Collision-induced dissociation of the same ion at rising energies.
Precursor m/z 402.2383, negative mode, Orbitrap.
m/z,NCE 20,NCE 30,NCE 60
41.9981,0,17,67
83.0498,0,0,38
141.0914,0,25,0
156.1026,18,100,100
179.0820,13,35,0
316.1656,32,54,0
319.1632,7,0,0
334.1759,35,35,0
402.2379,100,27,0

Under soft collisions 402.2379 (C22H32N3O4-) leads; under hard collisions 156.1026 (C8H14NO2-) leads.
Precursor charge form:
[M-H]-
Assign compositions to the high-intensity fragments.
334.1759 C17H24N3O4-; 316.1656 C17H22N3O3-; 179.0820 C9H11N2O2-; 156.1026 C8H14NO2-; 141.0914 C8H13O2-; 83.0498 C5H7O-; 41.9981 CNO-
Deduce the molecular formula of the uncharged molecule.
C22H33N3O4
Enter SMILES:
O=C(CCc1ccc(CNC(C(=O)OC2CCCC2)C2CCCCC2)cn1)NO
Molecule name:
HDAC-IN-3
